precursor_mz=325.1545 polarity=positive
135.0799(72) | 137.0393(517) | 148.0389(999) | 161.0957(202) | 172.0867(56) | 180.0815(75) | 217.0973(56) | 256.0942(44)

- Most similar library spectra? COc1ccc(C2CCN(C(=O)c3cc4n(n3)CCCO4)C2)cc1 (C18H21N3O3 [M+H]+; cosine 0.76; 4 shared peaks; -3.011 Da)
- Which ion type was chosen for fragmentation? [M+H]+
- Suggest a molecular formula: C19H20N2O3
- Ion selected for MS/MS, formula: C19H21N2O3+
- SMILES: COc1ccccc1C1CCCN1C(=O)c1cccc(C(N)=O)c1
- MS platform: Orbitrap ID-X
- Collision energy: NCE 30
